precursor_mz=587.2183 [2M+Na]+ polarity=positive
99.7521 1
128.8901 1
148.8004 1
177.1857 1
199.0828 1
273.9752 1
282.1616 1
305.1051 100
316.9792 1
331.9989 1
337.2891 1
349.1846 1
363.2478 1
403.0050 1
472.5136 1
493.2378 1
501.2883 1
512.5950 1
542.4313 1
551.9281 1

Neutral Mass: 282.1150
Formula: C12H18N4O2S
Precursor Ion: C24H36N8NaO4S2+
Instrument: Bruker timsTOF Pro 2
Collision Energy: 20 eV
Ccs: 279.4
